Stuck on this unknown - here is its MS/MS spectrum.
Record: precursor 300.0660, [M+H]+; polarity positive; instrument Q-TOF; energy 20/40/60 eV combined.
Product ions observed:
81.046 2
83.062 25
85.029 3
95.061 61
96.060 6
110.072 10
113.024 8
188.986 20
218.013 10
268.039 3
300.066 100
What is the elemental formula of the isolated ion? C11H14N3O5S+
Name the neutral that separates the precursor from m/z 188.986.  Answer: C5H9N3
Which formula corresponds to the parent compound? C11H13N3O5S
Substructures: ester; methoxy; sulfonamide; furan; pyrazole
Inferred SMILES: COC(=O)c1ccc(S(=O)(=O)NCc2ccnn2C)o1
